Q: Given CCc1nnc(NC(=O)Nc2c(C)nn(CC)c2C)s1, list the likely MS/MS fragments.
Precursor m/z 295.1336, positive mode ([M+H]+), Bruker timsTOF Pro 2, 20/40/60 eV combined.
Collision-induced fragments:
strong (>30%): 140.1190 166.0983
medium (5-30%): 95.0613 130.0441 138.0671 295.1338
weak (<5%): 110.0718 121.0404 123.0927
